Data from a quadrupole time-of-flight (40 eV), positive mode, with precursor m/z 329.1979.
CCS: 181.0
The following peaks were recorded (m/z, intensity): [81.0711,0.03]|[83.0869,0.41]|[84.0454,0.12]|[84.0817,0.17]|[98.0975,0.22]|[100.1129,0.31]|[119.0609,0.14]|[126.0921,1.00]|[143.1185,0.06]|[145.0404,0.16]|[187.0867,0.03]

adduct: [M+H]+
neutral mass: 328.1899
precursor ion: C18H25N4O2+
fragments: 145.0404 C8H5N2O+; 126.0921 C7H12NO+; 119.0609 C7H7N2+; 100.1129 C6H14N+; 98.0975 C6H12N+; 84.0817 C5H10N+; 84.0454 C4H6NO+; 83.0869 C6H11+
diagnostic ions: 84.0817 = tetrahydropyridinium (piperidine type)
formula: C18H24N4O2
rdbe: 9
groups: urea, benzene ring, piperidine
smiles: CC1CCCN(C(=O)NCC(C)c2nc(-c3ccccc3)no2)C1
